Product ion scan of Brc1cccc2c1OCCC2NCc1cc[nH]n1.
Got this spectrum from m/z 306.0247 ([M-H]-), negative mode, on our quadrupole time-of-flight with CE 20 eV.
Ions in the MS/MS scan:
ions = [(78.920,0.04,"Br-"),(94.042,0.08,"C4H4N3-"),(96.057,0.06,"C4H6N3-"),(170.946,0.04,"C6H4BrO-"),(225.987,1.00,"C9H9BrNO-"),(306.025,0.19,"C13H13BrN3O-")]
CCS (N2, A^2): 164.0
